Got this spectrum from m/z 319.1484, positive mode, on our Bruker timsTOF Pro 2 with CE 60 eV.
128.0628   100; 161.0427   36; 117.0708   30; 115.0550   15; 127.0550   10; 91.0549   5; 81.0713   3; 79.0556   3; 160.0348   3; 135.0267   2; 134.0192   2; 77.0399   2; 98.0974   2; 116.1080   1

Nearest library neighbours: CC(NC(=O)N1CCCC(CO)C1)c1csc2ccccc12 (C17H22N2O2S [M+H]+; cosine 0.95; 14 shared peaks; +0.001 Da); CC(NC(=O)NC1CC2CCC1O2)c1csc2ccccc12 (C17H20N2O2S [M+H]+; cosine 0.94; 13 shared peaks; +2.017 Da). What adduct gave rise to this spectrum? [M+H]+. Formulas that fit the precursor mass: C11H21F3N2O5 (+2.7 ppm), C17H22N2O2S (+2.9 ppm), C10H22F3N4O2P (-6.7 ppm), C17H19FN2O3 (+9.9 ppm); 48 CHNOPSFCl formulas within 10 ppm. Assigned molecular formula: C17H22N2O2S. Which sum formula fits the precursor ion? C17H23N2O2S+. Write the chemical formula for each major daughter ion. 161.0427 C10H9S+. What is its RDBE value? 8. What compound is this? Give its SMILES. OCC1CCN(C(=O)NC(C)c2csc3ccccc23)CC1. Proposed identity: N-[1-(1-benzothiophen-3-yl)ethyl]-4-(hydroxymethyl)piperidine-1-carboxamide.
